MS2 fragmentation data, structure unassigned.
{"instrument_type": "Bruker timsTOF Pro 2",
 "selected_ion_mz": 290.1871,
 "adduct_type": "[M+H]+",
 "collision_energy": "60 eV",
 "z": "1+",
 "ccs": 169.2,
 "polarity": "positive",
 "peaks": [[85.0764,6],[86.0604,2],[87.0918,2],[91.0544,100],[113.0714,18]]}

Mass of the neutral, [M+H]+ basis: 290.1871 - 1.0073 = 289.1798 Da
Elemental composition C16H23N3O2 (+2.8 ppm, RDBE 7), picked from 10 formulas within 10 ppm.
Main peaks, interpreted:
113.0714 C5H9N2O+, loss of C11H15NO
91.0544 C7H7+, loss of C9H17N3O2; benzyl/tropylium
85.0764 C4H9N2+, loss of C12H15NO2
Fragment-to-structure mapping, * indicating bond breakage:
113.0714 *N1CCN(C)C(=O)C1
91.0544 *Cc1ccccc1
All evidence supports C16H23N3O2 with the connectivity CCC(Cc1ccccc1)NC(=O)N1CCN(C)C(=O)C1.
Stereochemistry: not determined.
